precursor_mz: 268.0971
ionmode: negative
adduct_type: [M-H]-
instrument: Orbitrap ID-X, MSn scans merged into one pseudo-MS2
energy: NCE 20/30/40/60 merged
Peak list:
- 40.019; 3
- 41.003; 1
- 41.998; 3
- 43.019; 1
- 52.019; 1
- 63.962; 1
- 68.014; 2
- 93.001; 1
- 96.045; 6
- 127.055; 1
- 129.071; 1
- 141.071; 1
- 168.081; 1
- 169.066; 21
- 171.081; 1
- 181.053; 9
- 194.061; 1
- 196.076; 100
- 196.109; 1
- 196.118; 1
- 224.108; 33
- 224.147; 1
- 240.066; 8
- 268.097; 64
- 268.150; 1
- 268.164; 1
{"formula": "C16H15NO3", "fragments": "240.066 C14H10NO3-; 224.108 C15H14NO-; 196.076 C13H10NO-; 181.053 C12H7NO-; 96.045 C5H6NO-", "smiles": "O=C(NC1(C(=O)O)CCC1)c1ccc2ccccc2c1"}
